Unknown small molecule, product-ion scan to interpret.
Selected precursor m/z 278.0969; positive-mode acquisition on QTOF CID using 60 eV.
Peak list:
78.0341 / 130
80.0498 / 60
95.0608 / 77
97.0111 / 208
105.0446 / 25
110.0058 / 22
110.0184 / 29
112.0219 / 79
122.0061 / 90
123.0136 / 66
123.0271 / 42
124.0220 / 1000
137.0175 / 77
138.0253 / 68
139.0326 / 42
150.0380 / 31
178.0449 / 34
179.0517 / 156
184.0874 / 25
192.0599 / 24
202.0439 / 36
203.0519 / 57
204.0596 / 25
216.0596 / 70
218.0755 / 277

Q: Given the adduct [M+H]+, what is the neutral mass? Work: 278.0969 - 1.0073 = 277.0896 Da.
Taking C13H15N3O2S from the 33 candidates at 10 ppm (+4.1 ppm error, RDBE 8).
Here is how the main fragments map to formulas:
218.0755 C11H12N3S+, loss of C2H4O2
216.0596 C11H10N3S+, loss of C2H6O2
202.0439 C10H8N3S+, loss of C3H8O2
178.0449 C8H8N3S+, loss of C5H8O2
97.0111 C5H5S+, loss of C8H11N3O2
Substructures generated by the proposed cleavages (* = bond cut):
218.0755 *C1CCn2c(nnc2-c2ccc(C)s2)C1
216.0596 *C1CCn2c(nnc2-c2ccc(C)s2)C1
202.0439 *c1ccc(-c2nnc3n2CCC(*)C3)s1
97.0111 *c1ccc(C)s1
The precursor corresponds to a C13H15N3O2S species with structure COC(=O)C1CCn2c(nnc2-c2ccc(C)s2)C1.
